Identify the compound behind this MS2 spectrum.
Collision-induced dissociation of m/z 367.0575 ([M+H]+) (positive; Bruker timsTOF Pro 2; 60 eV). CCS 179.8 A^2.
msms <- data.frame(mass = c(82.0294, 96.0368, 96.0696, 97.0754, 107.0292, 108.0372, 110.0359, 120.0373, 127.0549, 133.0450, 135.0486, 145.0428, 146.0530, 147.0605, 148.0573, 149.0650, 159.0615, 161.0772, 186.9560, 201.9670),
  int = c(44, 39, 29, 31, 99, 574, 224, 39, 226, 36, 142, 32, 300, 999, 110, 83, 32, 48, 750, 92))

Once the [M+H]+ adduct is accounted for, M = 367.0575 - 1.0073 = 366.0502 Da.
Elemental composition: C15H16BrFN4O, +2.9 ppm, RDBE 9.
The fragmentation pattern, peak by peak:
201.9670 C7H6BrFN+, loss of C8H11N3O
186.9560 C7H5BrF+, loss of C8H12N4O
161.0772 C11H10F+, loss of C4H7BrN4O
159.0615 C11H8F+, loss of C4H9BrN4O
96.0368 C6H5F+, loss of C9H12BrN4O
Interpreted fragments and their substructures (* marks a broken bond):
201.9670 *NC(*)c1cc(F)cc(Br)c1
186.9560 *C(*)c1cc(F)cc(Br)c1
161.0772 *c1cc(F)cc(C(*)CC2CC2)c1
159.0615 *c1cc(F)cc(C(*)CC2CC2)c1
Output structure C(=O)(NC(CC1CC1)c1cc(F)cc(Br)c1)c1n[nH]nc1C, formula C15H16BrFN4O.
